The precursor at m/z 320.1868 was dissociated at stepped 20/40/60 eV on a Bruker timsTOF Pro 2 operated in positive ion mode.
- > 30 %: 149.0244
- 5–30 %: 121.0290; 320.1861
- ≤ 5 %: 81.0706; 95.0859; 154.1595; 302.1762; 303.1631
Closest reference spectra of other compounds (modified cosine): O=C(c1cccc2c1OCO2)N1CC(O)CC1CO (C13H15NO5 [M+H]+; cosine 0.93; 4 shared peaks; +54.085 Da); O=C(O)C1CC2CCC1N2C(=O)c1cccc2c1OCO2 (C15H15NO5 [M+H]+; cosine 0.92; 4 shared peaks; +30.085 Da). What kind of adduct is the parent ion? [M+H]+. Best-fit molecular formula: C18H25NO4. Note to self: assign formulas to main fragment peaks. 303.1631 C18H23O4+; 302.1762 C18H24NO3+; 149.0244 C8H5O3+; 121.0290 C7H5O2+. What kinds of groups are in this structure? amide; alcohol; benzene ring. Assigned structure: O=C(NCC(CO)CC1CCCCC1)c1ccc2c(c1)OCO2. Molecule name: N-[2-(cyclohexylmethyl)-3-hydroxypropyl]-1,3-dioxaindane-5-carboxamide.
